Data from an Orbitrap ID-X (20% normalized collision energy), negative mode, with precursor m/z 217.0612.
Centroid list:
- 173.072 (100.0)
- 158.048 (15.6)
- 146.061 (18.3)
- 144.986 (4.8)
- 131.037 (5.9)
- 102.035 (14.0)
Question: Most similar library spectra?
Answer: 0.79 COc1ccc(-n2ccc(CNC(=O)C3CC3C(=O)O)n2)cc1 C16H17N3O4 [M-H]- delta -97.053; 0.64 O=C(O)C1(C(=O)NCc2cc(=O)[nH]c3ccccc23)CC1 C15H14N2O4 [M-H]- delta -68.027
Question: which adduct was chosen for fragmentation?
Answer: [M-H]-
Question: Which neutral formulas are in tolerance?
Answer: C8H14ClF3O (-0.2 ppm), C7H14F3O2P (+0.6 ppm), C6H11ClN6O (+0.9 ppm), C6H10F4N2O2 (+2.9 ppm), C11H10N2O3 (-3.1 ppm); 6 CHNOPSFCl formulas within 5 ppm
Question: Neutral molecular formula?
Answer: C11H10N2O3
Question: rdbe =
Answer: 8
Question: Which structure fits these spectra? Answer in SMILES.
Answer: Cn1nc(CC(=O)O)c2ccccc2c1=O
